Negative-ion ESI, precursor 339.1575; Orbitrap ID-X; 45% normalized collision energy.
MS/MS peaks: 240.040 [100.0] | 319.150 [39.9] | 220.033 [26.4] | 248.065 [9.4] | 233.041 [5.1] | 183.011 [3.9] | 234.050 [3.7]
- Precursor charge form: [M-H]-
- Best-matching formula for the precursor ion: C19H22F3O2-
- Which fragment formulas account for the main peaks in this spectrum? 319.150 C19H21F2O2-, 234.050 C13H8F2O2-
- Peak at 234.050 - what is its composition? C13H8F2O2-
- Suggest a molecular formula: C19H23F3O2
- Any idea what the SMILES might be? FC(F)(F)C1=CC(=CCCCCCCCC)c2cc(O)c(O)cc21
- Common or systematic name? (E/Z)-E64FC26
